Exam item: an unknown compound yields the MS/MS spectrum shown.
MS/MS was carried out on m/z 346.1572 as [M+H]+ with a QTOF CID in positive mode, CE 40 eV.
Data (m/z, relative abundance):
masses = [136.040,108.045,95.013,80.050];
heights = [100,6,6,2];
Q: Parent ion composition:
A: C18H21FN3O3+
Q: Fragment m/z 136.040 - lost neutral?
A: C11H15FN2O
Q: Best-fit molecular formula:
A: C18H20FN3O3
Q: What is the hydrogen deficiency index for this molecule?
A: 10
Q: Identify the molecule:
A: 5-[4-(4-fluoro-2-methoxyphenyl)piperazine-1-carbonyl]-1-methyl-1,2-dihydropyridin-2-one
Q: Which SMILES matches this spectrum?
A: COc1cc(F)ccc1N1CCN(C(=O)c2ccc(=O)n(C)c2)CC1
